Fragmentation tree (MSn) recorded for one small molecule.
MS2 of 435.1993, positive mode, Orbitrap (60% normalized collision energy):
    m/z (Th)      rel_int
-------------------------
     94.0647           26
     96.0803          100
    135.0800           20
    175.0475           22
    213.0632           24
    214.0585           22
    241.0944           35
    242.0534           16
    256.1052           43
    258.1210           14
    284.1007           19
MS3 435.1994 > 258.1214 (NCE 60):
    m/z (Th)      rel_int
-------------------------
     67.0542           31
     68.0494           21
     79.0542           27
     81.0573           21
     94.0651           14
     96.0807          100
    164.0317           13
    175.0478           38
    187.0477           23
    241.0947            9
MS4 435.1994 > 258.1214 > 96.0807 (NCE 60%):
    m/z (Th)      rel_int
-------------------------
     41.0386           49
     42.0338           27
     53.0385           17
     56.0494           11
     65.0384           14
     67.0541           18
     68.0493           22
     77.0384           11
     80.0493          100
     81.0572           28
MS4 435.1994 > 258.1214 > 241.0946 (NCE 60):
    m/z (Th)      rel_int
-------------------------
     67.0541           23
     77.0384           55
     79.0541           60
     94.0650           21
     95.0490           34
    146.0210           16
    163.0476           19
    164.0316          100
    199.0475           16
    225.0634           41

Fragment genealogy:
C22H26F3N4O2+ -(C10H11NO2)-> C12H15F3N3+ -(C6H5F3N2)-> C6H10N+
C22H26F3N4O2+ -(C10H11NO2)-> C12H15F3N3+ -(H3N)-> C12H12F3N2+
adduct	[M+H]+
formula	C22H25F3N4O2
smiles	COc1ccc(CCNC(=O)N2CCC3CN(c4ccc(C(F)(F)F)cn4)CC32)cc1
